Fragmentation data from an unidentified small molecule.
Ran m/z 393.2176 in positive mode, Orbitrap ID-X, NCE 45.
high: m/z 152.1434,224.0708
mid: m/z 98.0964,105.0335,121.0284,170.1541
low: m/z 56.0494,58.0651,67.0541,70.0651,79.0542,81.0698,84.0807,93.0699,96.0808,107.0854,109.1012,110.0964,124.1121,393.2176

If [M+H]+ is correct, the neutral compound is 393.2176 - 1.0073 = 392.2103 Da.
Candidate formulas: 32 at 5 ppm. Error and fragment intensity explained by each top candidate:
C15H30FN6O3P +0.6 ppm, 100%
C24H28N2O3 +0.8 ppm, 100%
C17H28N8OS -0.9 ppm, 89%
C19H29ClN6O +3.0 ppm, 89%
Fragment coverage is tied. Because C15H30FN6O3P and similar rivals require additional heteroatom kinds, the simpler C24H28N2O3 is chosen (+0.8 ppm; RDBE 12).
Explained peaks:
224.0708 C14H10NO2+, loss of C10H19NO
170.1541 C10H20NO+, loss of C14H9NO2
152.1434 C10H18N+, loss of C14H11NO3
124.1121 C8H14N+, loss of C16H15NO3
121.0284 C7H5O2+, loss of C17H24N2O
105.0335 C7H5O+, loss of C17H24N2O2; benzoyl
98.0964 C6H12N+, loss of C18H17NO3
Each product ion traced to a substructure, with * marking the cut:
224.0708 *C(=O)c1ccc(NC(=O)c2ccccc2)cc1
170.1541 *OCC1CCCN2CCCCC12
152.1434 *CC1CCCN2CCCCC12
124.1121 *CCCN1CCCCC1*
Correct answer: C(OC(=O)c1ccc(NC(=O)c2ccccc2)cc1)C1CCCN2CCCCC12 with formula C24H28N2O3
